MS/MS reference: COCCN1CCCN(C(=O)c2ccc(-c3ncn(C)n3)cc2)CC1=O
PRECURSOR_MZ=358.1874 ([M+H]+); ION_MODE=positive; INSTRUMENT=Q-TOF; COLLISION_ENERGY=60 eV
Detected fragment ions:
77.039 25
90.034 111
103.055 38
104.050 65
115.042 69
117.045 164
129.045 33
131.061 161
143.048 79
158.072 999
186.067 279
